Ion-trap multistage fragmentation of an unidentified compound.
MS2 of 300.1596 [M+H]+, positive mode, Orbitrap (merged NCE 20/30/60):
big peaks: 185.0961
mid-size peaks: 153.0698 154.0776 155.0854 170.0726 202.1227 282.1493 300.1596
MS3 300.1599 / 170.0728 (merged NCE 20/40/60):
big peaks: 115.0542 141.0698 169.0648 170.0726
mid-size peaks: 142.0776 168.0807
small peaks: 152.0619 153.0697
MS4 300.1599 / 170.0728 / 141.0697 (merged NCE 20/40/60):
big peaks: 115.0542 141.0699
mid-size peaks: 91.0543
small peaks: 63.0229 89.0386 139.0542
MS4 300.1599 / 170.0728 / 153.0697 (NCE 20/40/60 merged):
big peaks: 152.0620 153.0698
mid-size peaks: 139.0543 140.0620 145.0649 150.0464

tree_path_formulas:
C18H22NO3+, minus C6H12NO2 gives C12H10O+, minus CHO gives C11H9+
C18H22NO3+, minus C6H12NO2 gives C12H10O+, minus HO gives C12H9+
Q: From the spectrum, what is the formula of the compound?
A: C18H21NO3
Q: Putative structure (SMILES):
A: COc1ccc2ccccc2c1CCNC(=O)C1CC(O)C1
